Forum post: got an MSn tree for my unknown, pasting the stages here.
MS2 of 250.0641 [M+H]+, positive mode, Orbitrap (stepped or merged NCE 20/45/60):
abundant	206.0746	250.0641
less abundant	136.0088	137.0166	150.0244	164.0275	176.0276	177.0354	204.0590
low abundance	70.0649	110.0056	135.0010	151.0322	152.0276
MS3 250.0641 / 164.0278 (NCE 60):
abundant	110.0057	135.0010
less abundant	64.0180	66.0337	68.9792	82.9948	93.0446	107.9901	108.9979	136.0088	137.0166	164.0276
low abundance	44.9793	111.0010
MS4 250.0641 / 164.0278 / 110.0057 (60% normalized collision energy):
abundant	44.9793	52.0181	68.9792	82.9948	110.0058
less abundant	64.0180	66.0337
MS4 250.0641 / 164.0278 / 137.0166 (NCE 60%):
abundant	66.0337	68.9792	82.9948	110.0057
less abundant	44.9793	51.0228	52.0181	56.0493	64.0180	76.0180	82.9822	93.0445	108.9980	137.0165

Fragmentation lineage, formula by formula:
C11H12N3O2S+, minus C4H6O2 gives C7H6N3S+, minus C2H2N2 gives C5H4NS+
C11H12N3O2S+, minus C4H6O2 gives C7H6N3S+, minus CHN gives C6H5N2S+
Anyone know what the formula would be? C11H11N3O2S. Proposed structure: O=C(O)C1CCCN1c1ncnc2sccc12.
